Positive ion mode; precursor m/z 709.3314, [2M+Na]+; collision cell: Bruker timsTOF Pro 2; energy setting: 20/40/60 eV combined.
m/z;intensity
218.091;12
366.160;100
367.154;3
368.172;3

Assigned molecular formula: C19H22FN3O2.
